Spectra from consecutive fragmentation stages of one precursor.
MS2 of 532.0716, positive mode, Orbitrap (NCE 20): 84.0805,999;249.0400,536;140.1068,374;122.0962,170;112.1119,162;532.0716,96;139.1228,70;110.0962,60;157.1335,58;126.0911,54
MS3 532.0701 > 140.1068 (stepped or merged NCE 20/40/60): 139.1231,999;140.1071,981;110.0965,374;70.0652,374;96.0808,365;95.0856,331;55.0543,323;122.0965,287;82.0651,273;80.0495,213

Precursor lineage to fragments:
C21H22F3IN3O2+ -(C13H8F3IN2O)-> C8H14NO+
adduct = [M+H]+
formula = C21H21F3IN3O2
smiles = O=C(c1ccc(F)c(F)c1Nc1ccc(I)cc1F)N1CC(O)(C2CCCCN2)C1
name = Cobimetinib
